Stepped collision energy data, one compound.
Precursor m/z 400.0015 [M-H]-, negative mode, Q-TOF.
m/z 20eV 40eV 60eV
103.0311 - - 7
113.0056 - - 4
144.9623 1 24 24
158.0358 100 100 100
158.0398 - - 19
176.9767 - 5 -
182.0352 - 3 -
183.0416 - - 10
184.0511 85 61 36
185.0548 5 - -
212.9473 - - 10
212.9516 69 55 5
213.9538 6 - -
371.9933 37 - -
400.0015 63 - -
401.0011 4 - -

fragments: 212.9516 C9H3Cl2O2-
formula: C17H9Cl2N5O3
name: 6,8-dichloro-4-oxo-N-[4-(2H-1,2,3,4-tetrazol-2-yl)phenyl]-4H-chromene-2-carboxamide
smiles: O=C(Nc1ccc(-n2ncnn2)cc1)c1cc(=O)c2cc(Cl)cc(Cl)c2o1
